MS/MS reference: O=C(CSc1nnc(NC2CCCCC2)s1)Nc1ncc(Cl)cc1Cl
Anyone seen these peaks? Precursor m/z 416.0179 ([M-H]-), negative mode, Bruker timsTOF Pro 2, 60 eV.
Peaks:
71.979	55
89.949	100
123.092	14
124.991	44	C5H2ClN2-
155.064	9
155.066	9
160.965	11
185.963	51
